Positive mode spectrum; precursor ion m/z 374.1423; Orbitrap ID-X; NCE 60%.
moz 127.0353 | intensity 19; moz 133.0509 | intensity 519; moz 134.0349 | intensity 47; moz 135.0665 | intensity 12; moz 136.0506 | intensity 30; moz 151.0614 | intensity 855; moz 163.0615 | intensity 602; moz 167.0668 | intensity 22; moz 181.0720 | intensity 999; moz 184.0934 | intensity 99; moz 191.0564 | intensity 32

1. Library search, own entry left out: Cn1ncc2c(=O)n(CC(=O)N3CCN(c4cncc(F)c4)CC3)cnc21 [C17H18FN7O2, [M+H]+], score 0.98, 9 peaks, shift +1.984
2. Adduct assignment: [M+H]+
3. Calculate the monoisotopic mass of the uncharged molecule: 373.1350
4. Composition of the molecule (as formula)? C18H17F2N5O2
5. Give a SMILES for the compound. Cn1ncc2c(=O)n(CC(=O)N3CCC(c4c(F)cccc4F)C3)cnc21
